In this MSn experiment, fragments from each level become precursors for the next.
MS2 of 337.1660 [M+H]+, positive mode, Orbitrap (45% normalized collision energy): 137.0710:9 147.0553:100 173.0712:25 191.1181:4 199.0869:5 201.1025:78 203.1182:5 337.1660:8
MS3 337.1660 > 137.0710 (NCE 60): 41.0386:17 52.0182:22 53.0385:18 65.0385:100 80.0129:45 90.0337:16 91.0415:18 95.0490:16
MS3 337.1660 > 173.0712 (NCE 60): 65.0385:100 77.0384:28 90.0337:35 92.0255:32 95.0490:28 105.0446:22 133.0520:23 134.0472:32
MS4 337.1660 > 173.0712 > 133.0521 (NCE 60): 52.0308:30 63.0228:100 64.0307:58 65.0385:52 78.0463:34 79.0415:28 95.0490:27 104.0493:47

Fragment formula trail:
C19H21N4O2+ -(C12H12N2O)-> C7H9N2O+
C19H21N4O2+ -(C9H12N2O)-> C10H9N2O+ -(C2H2N)-> C8H7NO+
Formula	C19H20N4O2
Smiles	c1ccc2oc(N3CCC(COc4ccc(C5CC5)nn4)C3)nc2c1
